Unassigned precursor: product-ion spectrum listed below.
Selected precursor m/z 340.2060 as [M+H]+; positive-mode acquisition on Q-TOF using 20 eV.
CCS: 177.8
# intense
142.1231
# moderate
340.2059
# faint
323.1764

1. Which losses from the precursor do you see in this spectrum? H3N (ammonia) to 323.1764
2. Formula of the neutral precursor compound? C17H29N3O2S
3. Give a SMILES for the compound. CC(NC(=O)CN(C)CC1CCN(CCO)CC1)c1cccs1
